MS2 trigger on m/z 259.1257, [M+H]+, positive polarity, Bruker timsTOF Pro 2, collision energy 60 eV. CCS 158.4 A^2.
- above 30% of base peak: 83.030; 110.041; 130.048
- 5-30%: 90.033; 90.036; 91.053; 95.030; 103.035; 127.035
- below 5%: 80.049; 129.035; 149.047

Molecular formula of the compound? C12H16F2N2O2. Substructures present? amide; alcohol; secondary amine; benzene ring; aryl fluoride. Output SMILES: CC(C)(CO)NCC(=O)Nc1ccc(F)cc1F.
